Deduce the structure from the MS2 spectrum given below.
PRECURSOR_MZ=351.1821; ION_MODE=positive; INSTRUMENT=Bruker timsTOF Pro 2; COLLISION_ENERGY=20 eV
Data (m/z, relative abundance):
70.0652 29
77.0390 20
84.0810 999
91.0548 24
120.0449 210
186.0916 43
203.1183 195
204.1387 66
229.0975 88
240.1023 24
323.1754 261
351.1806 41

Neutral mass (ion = [M+H]+): 351.1821 - 1.0073 = 350.1748 Da.
Accurate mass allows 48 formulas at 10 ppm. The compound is C20H22N4O2 (+1.6 ppm, 12 rings plus double bonds).
Consistent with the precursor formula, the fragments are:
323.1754 C20H23N2O2+, loss of nitrogen (N2)
229.0975 C13H13N2O2+, loss of C7H10N2
204.1387 C13H18NO+, loss of C7H5N3O
203.1183 C12H15N2O+, loss of C8H8N2O
186.0916 C12H12NO+, loss of C8H11N3O
120.0449 C7H6NO+, loss of C13H17N3O
84.0810 C5H10N+, loss of C15H13N3O2; tetrahydropyridinium (piperidine type)
Everything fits C#CCCC1(CCC(=O)N2CCCCC2c2nc3ccccc3o2)N=N1, a C20H22N4O2 molecule.
